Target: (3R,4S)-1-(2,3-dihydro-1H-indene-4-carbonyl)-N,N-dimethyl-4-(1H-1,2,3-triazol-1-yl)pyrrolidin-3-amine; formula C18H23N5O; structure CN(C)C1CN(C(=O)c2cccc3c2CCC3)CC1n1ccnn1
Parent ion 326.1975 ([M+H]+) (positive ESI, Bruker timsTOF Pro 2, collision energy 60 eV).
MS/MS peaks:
mz	I(rel)	label
81.045	3	C4H5N2+
91.055	43	C7H7+
95.061	2	C5H7N2+
109.077	2	C6H9N2+
115.055	100	C9H7+
117.070	82	C9H9+
145.065	24	C10H9O+
